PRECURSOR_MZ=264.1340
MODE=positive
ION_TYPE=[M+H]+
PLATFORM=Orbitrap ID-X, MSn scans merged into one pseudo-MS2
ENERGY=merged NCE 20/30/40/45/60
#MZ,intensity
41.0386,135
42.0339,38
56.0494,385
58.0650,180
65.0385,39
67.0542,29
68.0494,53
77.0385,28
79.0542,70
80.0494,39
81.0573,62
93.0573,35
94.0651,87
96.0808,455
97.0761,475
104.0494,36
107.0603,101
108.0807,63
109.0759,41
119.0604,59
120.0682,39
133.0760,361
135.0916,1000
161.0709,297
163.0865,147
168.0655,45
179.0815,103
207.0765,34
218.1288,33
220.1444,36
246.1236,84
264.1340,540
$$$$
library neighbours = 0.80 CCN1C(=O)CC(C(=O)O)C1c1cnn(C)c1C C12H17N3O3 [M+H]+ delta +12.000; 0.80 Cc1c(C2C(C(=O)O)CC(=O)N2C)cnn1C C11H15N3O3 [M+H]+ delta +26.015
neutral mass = 263.1270
candidate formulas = C11H19F2N3S (-0.2 ppm), C13H17N3O3 (-1.0 ppm), C8H18ClN7O (+2.2 ppm); 5 CHNOPSFCl formulas within 5 ppm
formula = C13H17N3O3
smiles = c1(C2C(C(=O)O)CC(=O)N2C2CC2)cnn(C)c1C
